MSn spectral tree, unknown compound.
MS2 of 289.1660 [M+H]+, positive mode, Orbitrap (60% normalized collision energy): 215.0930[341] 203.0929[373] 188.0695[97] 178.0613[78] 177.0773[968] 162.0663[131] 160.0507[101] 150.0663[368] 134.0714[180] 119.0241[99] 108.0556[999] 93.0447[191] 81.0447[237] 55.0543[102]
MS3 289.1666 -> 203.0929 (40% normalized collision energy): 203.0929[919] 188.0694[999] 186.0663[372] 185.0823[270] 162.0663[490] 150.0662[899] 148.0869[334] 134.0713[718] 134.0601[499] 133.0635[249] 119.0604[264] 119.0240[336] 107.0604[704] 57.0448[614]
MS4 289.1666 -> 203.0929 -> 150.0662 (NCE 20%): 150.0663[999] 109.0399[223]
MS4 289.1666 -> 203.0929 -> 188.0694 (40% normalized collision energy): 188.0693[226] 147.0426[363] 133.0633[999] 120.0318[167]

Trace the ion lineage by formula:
C15H21N4O2+ -(C5H10O)-> C10H11N4O+ -(C3H3N)-> C7H8N3O+
C15H21N4O2+ -(C5H10O)-> C10H11N4O+ -(CH3)-> C9H8N4O+
{"formula": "C15H20N4O2", "smiles": "Cc1nnc2ccc(C(=O)NC3CCOC(C)(C)C3)cn12"}
